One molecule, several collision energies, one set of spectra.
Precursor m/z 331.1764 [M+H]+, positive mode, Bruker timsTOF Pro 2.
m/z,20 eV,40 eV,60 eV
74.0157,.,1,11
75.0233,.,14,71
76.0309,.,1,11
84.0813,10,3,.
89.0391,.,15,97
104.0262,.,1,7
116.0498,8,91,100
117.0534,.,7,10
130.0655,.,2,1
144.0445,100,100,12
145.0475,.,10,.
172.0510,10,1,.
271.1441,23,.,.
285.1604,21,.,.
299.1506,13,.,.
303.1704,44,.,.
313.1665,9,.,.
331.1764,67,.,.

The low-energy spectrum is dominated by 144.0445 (C9H6NO+), the high-energy spectrum by 116.0498 (C8H6N+).
fragments	299.1506 C16H19N4O2+; 144.0445 C9H6NO+; 116.0498 C8H6N+; 89.0391 C7H5+; 76.0309 C6H4+; 75.0233 C6H3+; 74.0157 C6H2+
formula	C17H22N4O3
smiles	COCC1CN(C(=O)c2cccc(-n3ccnn3)c2)CC(C)(C)O1
